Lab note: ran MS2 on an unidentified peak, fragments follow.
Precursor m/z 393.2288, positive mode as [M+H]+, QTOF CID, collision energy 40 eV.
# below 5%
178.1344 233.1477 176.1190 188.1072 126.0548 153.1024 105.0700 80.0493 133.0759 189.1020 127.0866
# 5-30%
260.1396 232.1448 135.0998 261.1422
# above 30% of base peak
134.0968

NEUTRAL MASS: 392.2212
PRECURSOR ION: C23H29N4O2+
FRAGMENTS: 260.1396 C14H18N3O2+; 232.1448 C13H18N3O+; 134.0968 C9H12N+
FORMULA: C23H28N4O2
RDBE: 12
GROUPS: amide; lactam; tertiary amine; benzene ring; pyridine; piperazine
SMILES: Cc1cccc(N2CC(C(=O)N3CCN(Cc4ccncc4)CC3)CC2=O)c1C
